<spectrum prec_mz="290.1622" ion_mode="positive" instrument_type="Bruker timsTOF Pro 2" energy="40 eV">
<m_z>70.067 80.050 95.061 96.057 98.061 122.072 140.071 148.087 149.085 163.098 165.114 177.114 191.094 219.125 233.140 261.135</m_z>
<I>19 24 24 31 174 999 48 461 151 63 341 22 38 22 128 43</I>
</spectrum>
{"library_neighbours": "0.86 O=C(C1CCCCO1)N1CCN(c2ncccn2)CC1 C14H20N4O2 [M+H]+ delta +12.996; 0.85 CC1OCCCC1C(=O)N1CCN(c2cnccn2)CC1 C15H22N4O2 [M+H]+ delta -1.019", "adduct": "[M+H]+", "formula": "C14H19N5O2", "smiles": "O=C1CCC(C(=O)N2CCN(c3ncccn3)CC2)CN1", "name": "5-[4-(pyrimidin-2-yl)piperazine-1-carbonyl]piperidin-2-one"}
